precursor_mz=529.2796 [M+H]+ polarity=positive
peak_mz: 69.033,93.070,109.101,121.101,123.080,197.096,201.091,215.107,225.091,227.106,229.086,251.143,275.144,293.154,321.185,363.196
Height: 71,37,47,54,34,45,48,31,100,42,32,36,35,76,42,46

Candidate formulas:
C30H40O8 (0.0 ppm), C26H51Cl2O2PS (-0.2 ppm), C24H33F5N8 (-4.8 ppm), C27H45Cl2F3O2 (-4.8 ppm); 125 CHNOPSFCl formulas within 5 ppm
Molecular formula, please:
C30H40O8
Annotate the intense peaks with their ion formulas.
293.154 C20H21O2+; 225.091 C15H13O2+; 69.033 C4H5O+
Likely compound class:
Lipids and lipid-like molecules / Steroids and steroid derivatives
Structure, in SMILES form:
CC(CC(=O)CC(C)C1CC(=O)C2(C)C3=C(C(=O)C(O)C12C)C1(C)CCC(=O)C(C)(C)C1CC3=O)C(=O)O
Molecule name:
Deacetyl ganoderic acid F
Instrument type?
Orbitrap ID-X
CE:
NCE 60
